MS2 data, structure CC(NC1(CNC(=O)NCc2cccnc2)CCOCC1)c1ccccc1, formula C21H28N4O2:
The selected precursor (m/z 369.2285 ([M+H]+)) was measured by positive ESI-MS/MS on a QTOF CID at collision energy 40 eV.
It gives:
dominant [30-100%]: 105.071 [C8H9+],135.056 [C7H7N2O+],97.066 [C6H9O+]. intermediate [5-30%]: 248.140 [C13H18N3O2+],114.092 [C6H12NO+],96.081 [C6H10N+],218.130 [C12H16N3O+],109.077 [C6H9N2+],84.082 [C5H10N+],79.055 [C6H7+],77.040 [C6H5+],103.055 [C8H7+],152.082 [C7H10N3O+]. minor [0-5%]: 92.051 [C6H6N+],131.119 [C6H15N2O+].
Collision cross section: 190.1
